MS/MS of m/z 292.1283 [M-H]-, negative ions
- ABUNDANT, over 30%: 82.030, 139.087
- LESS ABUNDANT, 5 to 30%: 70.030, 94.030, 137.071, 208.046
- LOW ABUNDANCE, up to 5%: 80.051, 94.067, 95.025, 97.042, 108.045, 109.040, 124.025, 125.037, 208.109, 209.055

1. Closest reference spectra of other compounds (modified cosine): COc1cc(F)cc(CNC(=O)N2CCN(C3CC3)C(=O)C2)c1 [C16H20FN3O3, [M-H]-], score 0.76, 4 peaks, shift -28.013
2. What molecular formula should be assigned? C12H18F3N3O2
3. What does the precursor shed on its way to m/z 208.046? C5H10N
4. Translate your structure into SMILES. CC(CC(F)(F)F)NC(=O)N1CCN(C2CC2)C(=O)C1
5. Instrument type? Bruker timsTOF Pro 2
6. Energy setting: 40 eV
7. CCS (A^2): 165.7
